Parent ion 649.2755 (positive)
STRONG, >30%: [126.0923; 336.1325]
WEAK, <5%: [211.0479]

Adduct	[2M+Na]+
Formula	C17H19N3O3
Fragments	336.1325 C17H19N3NaO3+, 126.0923 C7H12NO+
Smiles	O=C(OCCN1CCCCC1=O)c1c[nH]nc1-c1ccccc1
Instrument	Bruker timsTOF Pro 2
Collision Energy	stepped 20/40/60 eV
Ccs	247.2
